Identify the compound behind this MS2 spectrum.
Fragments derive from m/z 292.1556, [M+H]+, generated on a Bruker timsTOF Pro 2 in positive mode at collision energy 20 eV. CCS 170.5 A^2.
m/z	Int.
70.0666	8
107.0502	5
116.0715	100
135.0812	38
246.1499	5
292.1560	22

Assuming [M+H]+, subtracting the adduct gives 292.1556 - 1.0073 = 291.1483 Da for the neutral.
Even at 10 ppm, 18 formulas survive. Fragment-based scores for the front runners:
C9H21N7O2S +2.0 ppm, 95%
C16H21NO4 +4.3 ppm, 95%
C10H22N5O3P +7.9 ppm, 95%
Coverage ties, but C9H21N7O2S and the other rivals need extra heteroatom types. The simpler C16H21NO4 is right (+4.3 ppm; RDBE 7).
Peak-by-peak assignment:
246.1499 C15H20NO2+, loss of formic acid (or H2O + CO) (CH2O2)
135.0812 C9H11O+, loss of C7H11NO3
116.0715 C5H10NO2+, loss of C11H12O2
107.0502 C7H7O+, loss of C9H15NO3; hydroxybenzyl
70.0666 C4H8N+, loss of C12H14O4; pyrrolinium (proline/pyrrolidine immonium)
Substructure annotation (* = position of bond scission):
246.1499 *C1CCCN1C(=O)CCc1ccc(OCC)cc1
135.0812 *Cc1ccc(OCC)cc1
116.0715 *N1CCCC1C(=O)O
70.0666 *C1CCCN1*
Formula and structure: C16H21NO4; C1CC(C(=O)O)N(C(=O)CCc2ccc(OCC)cc2)C1
